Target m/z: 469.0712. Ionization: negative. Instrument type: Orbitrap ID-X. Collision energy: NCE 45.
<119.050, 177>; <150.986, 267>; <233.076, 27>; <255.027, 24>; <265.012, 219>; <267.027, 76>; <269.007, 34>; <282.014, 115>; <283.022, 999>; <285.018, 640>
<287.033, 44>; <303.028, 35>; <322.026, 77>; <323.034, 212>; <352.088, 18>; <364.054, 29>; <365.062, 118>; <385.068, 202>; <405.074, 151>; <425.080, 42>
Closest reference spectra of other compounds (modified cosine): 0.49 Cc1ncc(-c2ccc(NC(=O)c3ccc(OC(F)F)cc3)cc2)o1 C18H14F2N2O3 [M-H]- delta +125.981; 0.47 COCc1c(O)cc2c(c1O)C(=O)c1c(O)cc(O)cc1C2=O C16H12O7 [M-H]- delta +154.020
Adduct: [M-H]-
exact_mass_neutral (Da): 470.0800
Identify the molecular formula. C25H17F3O4S
Report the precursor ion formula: C25H16F3O4S-
Product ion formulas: 323.034 C22H8FS-; 287.033 C19H8FS-; 285.018 C19H6FS-; 119.050 C8H7O-
What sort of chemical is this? Phenylpropanoids and polyketides > Cinnamic acids and derivatives > Cinnamic acids
Output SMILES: CC(F)(F)c1cc(F)ccc1-c1sc2cc(O)ccc2c1Oc1ccc(C=CC(=O)O)cc1
